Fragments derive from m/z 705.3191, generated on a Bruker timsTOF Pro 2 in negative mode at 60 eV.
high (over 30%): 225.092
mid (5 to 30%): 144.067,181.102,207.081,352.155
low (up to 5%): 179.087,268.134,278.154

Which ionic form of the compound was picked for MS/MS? [2M-H]-. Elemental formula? C21H23NO4. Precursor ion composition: C42H45N2O8-. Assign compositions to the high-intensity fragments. 352.155 C21H22NO4-; 181.102 C14H13-; 144.067 C6H10NO3-. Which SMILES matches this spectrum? O=C(O)CC1CN(C(=O)CC(c2ccccc2)c2ccccc2)CCO1.
